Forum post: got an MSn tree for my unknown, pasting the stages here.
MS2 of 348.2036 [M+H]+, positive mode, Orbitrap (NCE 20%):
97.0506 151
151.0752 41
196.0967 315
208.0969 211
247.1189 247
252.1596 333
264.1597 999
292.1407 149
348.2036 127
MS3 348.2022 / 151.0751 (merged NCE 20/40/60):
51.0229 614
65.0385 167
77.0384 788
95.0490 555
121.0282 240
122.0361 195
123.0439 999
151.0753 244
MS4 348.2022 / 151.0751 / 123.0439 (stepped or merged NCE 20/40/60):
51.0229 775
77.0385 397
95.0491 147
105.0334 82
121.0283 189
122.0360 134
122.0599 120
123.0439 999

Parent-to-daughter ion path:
C17H26N5O3+, minus C8H15N5O gives C9H11O2+, minus C2H4 gives C7H7O2+
MolecularFormula: C17H25N5O3. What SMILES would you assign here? CCOc1cc(CNc2ncn[nH]2)ccc1OCC(=O)NC(C)(C)C.
